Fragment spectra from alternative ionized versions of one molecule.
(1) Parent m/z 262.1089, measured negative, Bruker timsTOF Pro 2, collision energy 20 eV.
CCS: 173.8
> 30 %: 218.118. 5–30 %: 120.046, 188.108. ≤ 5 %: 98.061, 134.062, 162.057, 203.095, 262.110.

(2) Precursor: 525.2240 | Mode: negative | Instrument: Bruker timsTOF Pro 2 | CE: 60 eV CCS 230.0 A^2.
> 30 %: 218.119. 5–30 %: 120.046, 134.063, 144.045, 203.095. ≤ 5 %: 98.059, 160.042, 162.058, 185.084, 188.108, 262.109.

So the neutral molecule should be 263.1162 from 262.1089 as [M-H]-; 263.1156 from 525.2240 as [2M-H]-.
FORMULA	C14H17NO4
FRAGMENTS	from the [M-H]- precursor, 218.118 C13H16NO2-, 203.095 C12H13NO2-, 188.108 C12H14NO-, 120.046 C7H6NO-
SMILES	C(=O)(NCc1ccc(C(=O)O)c(OC)c1)C1CC1C
